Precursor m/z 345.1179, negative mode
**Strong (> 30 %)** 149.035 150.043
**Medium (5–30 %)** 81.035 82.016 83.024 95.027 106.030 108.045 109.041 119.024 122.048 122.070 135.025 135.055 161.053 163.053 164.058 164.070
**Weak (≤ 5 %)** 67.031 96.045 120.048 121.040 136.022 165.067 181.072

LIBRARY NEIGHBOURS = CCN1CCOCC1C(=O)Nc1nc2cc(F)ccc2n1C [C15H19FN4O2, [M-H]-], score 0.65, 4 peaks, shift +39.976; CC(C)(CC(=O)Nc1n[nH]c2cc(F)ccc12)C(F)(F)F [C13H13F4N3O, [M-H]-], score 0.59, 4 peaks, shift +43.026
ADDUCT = [M-H]-
FORMULA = C14H17F3N4O3
FRAGMENTS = 164.058 C6H7F3N2-; 150.043 C7H6N2O2-; 149.035 C7H5N2O2-; 135.055 C7H7N2O-; 119.024 C6H3N2O-; 109.041 C5H5N2O-; 83.024 C3H3N2O-; 81.035 C5H5O-
SMILES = Cc1noc(C2CC2)c1NC(=O)N1CC(=O)N(CCC(F)(F)F)C1
INSTRUMENT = Bruker timsTOF Pro 2
COLLISION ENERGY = 60 eV
CCS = 181.4
